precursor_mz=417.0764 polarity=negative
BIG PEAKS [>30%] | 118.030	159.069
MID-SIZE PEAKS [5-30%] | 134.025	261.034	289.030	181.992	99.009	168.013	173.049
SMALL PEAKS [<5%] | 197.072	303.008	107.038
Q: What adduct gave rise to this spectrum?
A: [M-H]-
Q: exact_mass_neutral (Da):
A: 418.0835
Q: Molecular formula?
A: C19H18N2O7S
Q: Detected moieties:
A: carboxylic acid; lactam; aniline nitrogen; sulfonamide; benzene ring
Q: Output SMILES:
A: O=C(O)C1CC(=O)N(c2ccc(S(=O)(=O)Nc3ccc4c(c3)OCCO4)cc2)C1
Q: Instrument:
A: Bruker timsTOF Pro 2
Q: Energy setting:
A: 60 eV
Q: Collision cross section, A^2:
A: 183.9
